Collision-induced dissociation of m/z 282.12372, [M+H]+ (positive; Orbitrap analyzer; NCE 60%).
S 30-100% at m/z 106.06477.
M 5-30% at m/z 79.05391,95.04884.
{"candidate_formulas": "C16H15N3O2 (+0.1 ppm), C8H17ClFN7O (-1.0 ppm), C13H16FN3O3 (-4.0 ppm); 12 CHNOPSFCl formulas within 5 ppm", "formula": "C16H15N3O2", "smiles": "O=C1CN(C(=O)CNc2ccccc2)c2ccccc2N1"}
